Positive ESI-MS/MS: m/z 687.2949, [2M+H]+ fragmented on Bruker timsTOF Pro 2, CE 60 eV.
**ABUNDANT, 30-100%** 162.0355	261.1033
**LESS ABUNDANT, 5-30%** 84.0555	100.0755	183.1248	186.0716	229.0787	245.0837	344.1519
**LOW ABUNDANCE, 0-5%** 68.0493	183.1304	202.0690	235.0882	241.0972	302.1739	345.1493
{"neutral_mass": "343.1445", "formula": "C17H18FN5O2", "fragments": "344.1519 C17H19FN5O2+; 261.1033 C14H14FN2O2+; 162.0355 C9H5FNO+", "smiles": "COC1CC(c2nncn2C)N(C(=O)c2cc3c(F)cccc3[nH]2)C1", "name": "4-fluoro-2-[(2S,4R)-4-methoxy-2-(4-methyl-4H-1,2,4-triazol-3-yl)pyrrolidine-1-carbonyl]-1H-indole"}
